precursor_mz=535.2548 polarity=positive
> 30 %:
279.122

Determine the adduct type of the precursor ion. [2M+Na]+. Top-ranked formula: C14H16N4O. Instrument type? Bruker timsTOF Pro 2. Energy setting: 60 eV. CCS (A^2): 245.5.
